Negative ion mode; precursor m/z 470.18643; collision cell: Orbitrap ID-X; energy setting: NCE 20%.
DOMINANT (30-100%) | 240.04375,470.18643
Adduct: [M-H]-
Neutral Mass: 471.1940
Precursor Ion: C23H28N5O4S-
Formula: C23H29N5O4S
Groups: amide; methoxy; sulfonamide; benzene ring; piperidine
Smiles: CCc1ccccc1NC(=O)C1CCCCN1S(=O)(=O)c1ccc2c(c1)nnn2CCOC
Name: N-(2-ethylphenyl)-1-{[1-(2-methoxyethyl)-1H-1,2,3-benzotriazol-5-yl]sulfonyl}piperidine-2-carboxamide
